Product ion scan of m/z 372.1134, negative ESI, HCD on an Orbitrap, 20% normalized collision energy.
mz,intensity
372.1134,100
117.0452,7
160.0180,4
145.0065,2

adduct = [M-H]-
candidate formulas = C17H19N5O3S (-0.5 ppm), C14H17F2N5O5 (+2.4 ppm), C13H22ClF2N3O5 (-2.5 ppm); 49 CHNOPSFCl formulas within 5 ppm
formula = C17H19N5O3S
smiles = Cn1cnc(S(=O)(=O)N2CCC(C(=O)Nc3cccc(C#N)c3)CC2)c1
name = N-(3-cyanophenyl)-1-[(1-methyl-1H-imidazol-4-yl)sulfonyl]piperidine-4-carboxamide
